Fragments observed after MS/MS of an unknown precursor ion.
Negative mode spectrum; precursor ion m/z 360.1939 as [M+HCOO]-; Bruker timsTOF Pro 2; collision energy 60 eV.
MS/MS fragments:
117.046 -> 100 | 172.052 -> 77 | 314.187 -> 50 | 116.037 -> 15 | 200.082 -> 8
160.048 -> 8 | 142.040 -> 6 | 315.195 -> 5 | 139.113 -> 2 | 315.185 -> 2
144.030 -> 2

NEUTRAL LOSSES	CH2O2 (formic acid from the adduct) to 314.187
FORMULA	C18H25N3O2
SMILES	O=C(NCC(CO)CC1CCCCC1)c1ccc2[nH]cnc2c1
